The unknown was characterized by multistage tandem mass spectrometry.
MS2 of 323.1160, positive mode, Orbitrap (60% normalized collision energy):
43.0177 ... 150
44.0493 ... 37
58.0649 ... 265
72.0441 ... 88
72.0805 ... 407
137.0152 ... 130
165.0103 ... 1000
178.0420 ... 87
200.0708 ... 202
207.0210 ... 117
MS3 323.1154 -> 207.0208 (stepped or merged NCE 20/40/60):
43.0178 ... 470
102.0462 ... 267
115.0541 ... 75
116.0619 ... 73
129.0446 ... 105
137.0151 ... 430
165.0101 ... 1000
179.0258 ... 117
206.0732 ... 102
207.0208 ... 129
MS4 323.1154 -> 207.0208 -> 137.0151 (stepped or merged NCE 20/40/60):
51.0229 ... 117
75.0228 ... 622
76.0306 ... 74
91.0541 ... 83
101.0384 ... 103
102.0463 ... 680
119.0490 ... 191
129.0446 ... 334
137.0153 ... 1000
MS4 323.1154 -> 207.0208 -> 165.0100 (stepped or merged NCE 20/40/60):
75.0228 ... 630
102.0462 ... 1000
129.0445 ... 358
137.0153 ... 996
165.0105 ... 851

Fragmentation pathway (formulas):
C16H20ClN2O3+ -(C5H12N2O)-> C11H8ClO2+ -(C3H2O2)-> C8H6Cl+
C16H20ClN2O3+ -(C5H12N2O)-> C11H8ClO2+ -(C2H2O)-> C9H6ClO+
Question: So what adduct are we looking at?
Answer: [M+H]+
Question: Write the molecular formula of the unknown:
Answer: C16H19ClN2O3
Question: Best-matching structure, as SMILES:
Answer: CC(=O)C1=C(O)C(=O)N(CCN(C)C)C1c1ccc(Cl)cc1
